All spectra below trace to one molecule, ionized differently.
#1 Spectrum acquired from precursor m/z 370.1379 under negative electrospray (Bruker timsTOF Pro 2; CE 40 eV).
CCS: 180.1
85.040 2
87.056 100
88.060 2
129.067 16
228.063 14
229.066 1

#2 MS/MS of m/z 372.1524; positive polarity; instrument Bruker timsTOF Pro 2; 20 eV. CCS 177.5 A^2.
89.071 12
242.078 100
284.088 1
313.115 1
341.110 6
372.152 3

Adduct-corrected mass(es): 371.1452 from 370.1379 as [M-H]-; 371.1451 from 372.1524 as [M+H]+.
{"formula": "C20H19F2N3O2", "fragments": "from the [M-H]- precursor, 228.063 C14H8F2N-, 129.067 C5H9N2O2-, 87.056 C3H7N2O-", "name": "3-[5-fluoro-2-(4-fluorophenyl)-1H-indol-3-yl]-N-[(methylcarbamoyl)methyl]propanamide", "smiles": "c1cc(-c2[nH]c3ccc(F)cc3c2CCC(=O)NCC(=O)NC)ccc1F"}
